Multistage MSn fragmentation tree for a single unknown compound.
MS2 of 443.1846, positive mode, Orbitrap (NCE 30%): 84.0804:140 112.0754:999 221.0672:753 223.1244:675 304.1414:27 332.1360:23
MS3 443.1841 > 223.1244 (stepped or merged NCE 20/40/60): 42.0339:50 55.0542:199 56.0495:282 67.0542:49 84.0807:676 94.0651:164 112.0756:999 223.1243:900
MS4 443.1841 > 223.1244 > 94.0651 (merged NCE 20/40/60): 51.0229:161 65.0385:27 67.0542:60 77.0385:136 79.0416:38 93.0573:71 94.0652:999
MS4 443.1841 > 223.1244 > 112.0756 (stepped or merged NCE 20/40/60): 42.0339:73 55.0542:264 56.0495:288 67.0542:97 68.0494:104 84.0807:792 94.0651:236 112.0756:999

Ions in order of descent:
C21H24FN6O4+ -(C9H8N4O3)-> C12H16FN2O+ -(C6H8FNO)-> C6H8N+
C21H24FN6O4+ -(C9H8N4O3)-> C12H16FN2O+ -(C6H6FN)-> C6H10NO+
Ion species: [M+H]+. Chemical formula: C21H23FN6O4. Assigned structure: O=c1[nH]c(=O)n(C)c2nc(CCC(=O)N3CCC(C(=O)Nc4cccc(F)c4)CC3)[nH]c12.
